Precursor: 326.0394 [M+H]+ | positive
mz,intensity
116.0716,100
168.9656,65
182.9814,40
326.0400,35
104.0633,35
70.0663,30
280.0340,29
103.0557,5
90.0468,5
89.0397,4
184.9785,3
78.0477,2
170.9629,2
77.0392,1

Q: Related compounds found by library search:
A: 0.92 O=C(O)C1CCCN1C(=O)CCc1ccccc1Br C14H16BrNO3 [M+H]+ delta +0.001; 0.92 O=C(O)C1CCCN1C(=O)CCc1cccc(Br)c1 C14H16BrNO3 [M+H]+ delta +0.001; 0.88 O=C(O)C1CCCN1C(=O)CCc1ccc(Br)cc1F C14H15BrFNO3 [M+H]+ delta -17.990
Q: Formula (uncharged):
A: C14H16BrNO3
Q: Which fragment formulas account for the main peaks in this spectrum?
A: 182.9814 C8H8Br+; 168.9656 C7H6Br+; 116.0716 C5H10NO2+; 104.0633 C8H8+; 70.0663 C4H8N+
Q: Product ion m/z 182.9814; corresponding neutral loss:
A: C6H9NO3
Q: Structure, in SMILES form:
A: C(=O)(O)C1CCCN1C(=O)CCc1ccc(Br)cc1
Q: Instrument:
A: Bruker timsTOF Pro 2
Q: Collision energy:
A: 20/40/60 eV combined
Q: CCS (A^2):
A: 164.8
